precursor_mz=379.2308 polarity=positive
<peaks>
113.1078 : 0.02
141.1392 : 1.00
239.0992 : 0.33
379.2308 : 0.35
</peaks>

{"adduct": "[M+H]+", "neutral_mass": "378.2231", "formula": "C20H28F2N4O", "fragments": "239.0992 C12H13F2N2O+, 141.1392 C8H17N2+", "smiles": "C1CCN(C2CCN(C(=O)NCC3CCN(c4ccc(F)c(F)c4)C3)C2)C1", "name": "N-{[1-(3,4-difluorophenyl)pyrrolidin-3-yl]methyl}-[1,3'-bipyrrolidine]-1'-carboxamide", "instrument": "Bruker timsTOF Pro 2", "collision_energy": "20 eV", "ccs": "180.5"}
